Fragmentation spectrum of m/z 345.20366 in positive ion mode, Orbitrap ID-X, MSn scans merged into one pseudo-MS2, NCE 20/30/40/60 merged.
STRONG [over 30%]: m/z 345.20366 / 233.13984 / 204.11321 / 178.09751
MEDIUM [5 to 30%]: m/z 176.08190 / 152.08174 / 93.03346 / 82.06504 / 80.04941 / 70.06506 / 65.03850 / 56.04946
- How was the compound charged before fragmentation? [M+H]+
- So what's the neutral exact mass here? 344.1961
- What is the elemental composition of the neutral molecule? C17H24N6O2
- Fragment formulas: 233.13984 C12H17N4O+, 204.11321 C11H14N3O+, 178.09751 C9H12N3O+
- Which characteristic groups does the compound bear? tertiary amine; piperazine; pyrimidine
- Tentative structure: CC(C)c1noc(CN2CCN(c3nc(C4CC4)cc(=O)[nH]3)CC2)n1
